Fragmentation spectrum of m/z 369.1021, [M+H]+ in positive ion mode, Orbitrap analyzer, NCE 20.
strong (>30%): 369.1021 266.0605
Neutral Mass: 368.0943
Precursor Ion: C18H17N4O3S+
Formula: C18H16N4O3S
Rdbe: 13
Class: Anilides
Groups: amide, sulfone, benzene ring
Smiles: n1cc(-c2ccc(S(C)(=O)=O)cc2)nc(C(=O)Nc2ccccc2)c1N
